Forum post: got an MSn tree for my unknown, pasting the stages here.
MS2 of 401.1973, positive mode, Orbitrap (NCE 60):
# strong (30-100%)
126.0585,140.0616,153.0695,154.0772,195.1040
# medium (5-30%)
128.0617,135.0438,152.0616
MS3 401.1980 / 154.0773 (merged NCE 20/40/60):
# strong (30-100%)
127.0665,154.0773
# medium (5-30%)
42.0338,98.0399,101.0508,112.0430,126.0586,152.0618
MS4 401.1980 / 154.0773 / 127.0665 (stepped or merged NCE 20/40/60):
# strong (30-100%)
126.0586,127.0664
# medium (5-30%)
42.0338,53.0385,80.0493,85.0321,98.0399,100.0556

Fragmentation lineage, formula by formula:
C21H26FN4O3+, minus C14H17NO3 gives C7H9FN3+, minus CHN gives C6H8FN2+
- Which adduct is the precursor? [M+H]+
- Elemental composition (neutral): C21H25FN4O3
- Assigned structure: Cc1ncnc(N2CCN(C(=O)COc3cccc4c3OC(C)(C)C4)CC2)c1F
